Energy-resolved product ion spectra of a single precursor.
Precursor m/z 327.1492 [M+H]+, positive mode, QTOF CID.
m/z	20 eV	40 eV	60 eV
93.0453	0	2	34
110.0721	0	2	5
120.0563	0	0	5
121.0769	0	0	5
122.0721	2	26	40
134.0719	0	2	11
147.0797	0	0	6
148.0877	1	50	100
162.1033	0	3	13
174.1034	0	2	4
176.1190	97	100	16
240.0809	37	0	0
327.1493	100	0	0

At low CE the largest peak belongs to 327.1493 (C14H23N4O3S+); by high CE, 148.0877 (C8H10N3+) is largest.
Which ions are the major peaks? 240.0809 C10H14N3O2S+; 176.1190 C10H14N3+; 162.1033 C9H12N3+; 148.0877 C8H10N3+; 134.0719 C7H8N3+; 122.0721 C6H8N3+; 93.0453 C5H5N2+. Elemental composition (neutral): C14H22N4O3S. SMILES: Cc1ccnc(N2CCCC(S(=O)(=O)N3CCOCC3)C2)n1.
